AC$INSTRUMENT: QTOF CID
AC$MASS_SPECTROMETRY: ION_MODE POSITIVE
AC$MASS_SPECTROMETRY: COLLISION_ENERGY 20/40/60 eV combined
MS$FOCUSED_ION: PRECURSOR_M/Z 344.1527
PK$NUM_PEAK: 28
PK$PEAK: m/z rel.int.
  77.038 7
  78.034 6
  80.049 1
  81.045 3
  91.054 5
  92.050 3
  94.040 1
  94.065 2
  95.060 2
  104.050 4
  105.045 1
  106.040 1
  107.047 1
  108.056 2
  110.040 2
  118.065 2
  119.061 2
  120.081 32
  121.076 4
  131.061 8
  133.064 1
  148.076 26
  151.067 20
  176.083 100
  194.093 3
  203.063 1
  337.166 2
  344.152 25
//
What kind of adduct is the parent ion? [M+H]+
Monoisotopic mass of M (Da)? 343.1445
Which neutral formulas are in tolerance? C17H18FN5O2 (+2.8 ppm), C17H26FNOS2 (+4.2 ppm), C14H22ClF4N3 (+4.6 ppm), C14H28ClFNO3P (-7.3 ppm), C14H24F3NO3S (+7.4 ppm); 50 CHNOPSFCl formulas within 10 ppm
Assigned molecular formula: C17H18FN5O2
Q: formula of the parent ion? C17H19FN5O2+
Proposed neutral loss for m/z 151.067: C9H11N3O2
Calc. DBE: 11
2D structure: CC(=O)Nc1ccc(F)c(NC(=O)c2ccc(N3CCCC3)nn2)c1
